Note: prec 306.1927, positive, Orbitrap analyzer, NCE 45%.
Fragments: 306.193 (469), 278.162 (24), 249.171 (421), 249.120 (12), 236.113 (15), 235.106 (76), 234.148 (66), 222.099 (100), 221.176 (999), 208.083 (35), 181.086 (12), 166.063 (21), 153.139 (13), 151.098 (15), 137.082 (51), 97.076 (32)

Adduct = [M+H]+
Formula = C15H23N5O2
Smiles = N1(CCCCC)CCCn2c1nc1c2c(=O)n(C)c(=O)n1C
